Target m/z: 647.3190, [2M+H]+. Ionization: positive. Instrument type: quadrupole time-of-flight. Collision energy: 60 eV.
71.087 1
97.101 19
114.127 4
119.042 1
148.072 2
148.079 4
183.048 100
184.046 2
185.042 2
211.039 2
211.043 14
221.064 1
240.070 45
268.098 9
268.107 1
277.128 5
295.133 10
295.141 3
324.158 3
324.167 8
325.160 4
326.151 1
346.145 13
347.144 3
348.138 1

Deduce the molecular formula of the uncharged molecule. C17H25NO3S. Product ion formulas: 240.070 C11H14NO3S+, 183.048 C9H11O2S+, 97.101 C7H13+. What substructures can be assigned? amide, sulfone, benzene ring. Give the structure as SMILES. CCS(=O)(=O)c1cccc(CC(=O)N2CC(C)(C)C2(C)C)c1.
